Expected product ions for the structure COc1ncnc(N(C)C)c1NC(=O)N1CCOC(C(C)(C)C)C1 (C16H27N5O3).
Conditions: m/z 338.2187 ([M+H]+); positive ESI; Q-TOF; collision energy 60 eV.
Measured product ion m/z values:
mz=81.045 relInt=6 label=C4H5N2+ | mz=94.040 relInt=9 label=C4H4N3+ | mz=98.072 relInt=18 label=C4H8N3+ | mz=124.027 relInt=9 | mz=124.075 relInt=10 label=C7H10NO+ | mz=137.048 relInt=5 label=C5H5N4O+ | mz=138.067 relInt=8 label=C6H8N3O+ | mz=151.039 relInt=64 | mz=151.062 relInt=100 label=C6H7N4O+ | mz=152.046 relInt=22 label=C6H6N3O2+ | mz=165.042 relInt=7 label=C6H5N4O2+ | mz=165.078 relInt=6 label=C7H9N4O+ | mz=167.093 relInt=9 label=C7H11N4O+ | mz=179.057 relInt=23 label=C7H7N4O2+ | mz=180.065 relInt=70 | mz=195.089 relInt=23 label=C8H11N4O2+
Ion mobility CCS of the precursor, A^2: 185.9
